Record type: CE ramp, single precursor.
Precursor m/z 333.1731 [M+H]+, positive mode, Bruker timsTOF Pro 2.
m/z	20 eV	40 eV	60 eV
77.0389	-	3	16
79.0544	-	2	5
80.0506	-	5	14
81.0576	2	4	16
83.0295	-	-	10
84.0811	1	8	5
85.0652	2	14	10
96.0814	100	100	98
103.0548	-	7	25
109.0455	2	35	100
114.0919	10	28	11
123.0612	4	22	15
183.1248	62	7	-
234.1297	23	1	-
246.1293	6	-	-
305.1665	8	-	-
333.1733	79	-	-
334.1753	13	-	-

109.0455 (C7H6F+) becomes the base peak at high energy, while 96.0814 (C6H10N+) holds that role at low energy.
FRAGMENTS	234.1297 C14H17FNO+; 123.0612 C8H8F+; 114.0919 C6H12NO+; 109.0455 C7H6F+; 103.0548 C8H7+; 96.0814 C6H10N+; 85.0652 C5H9O+; 77.0389 C6H5+
FORMULA	C17H21FN4O2
SMILES	O=C(CCc1ccc(F)cc1)N1CCCC(O)(Cn2ccnn2)C1
